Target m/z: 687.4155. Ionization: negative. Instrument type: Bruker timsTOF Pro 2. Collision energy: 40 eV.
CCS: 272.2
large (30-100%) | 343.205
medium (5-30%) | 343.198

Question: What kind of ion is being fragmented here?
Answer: [2M-H]-
Question: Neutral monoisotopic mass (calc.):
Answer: 344.2100
Question: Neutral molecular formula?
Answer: C20H28N2O3
Question: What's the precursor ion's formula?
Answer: C40H55N4O6-
Question: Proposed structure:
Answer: CC(NC(=O)CC1CCC(C)(C)CC1)c1ccc2c(c1)NC(=O)CO2
Question: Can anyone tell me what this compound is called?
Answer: 2-(4,4-dimethylcyclohexyl)-N-[1-(3-oxo-3,4-dihydro-2H-1,4-benzoxazin-6-yl)ethyl]acetamide
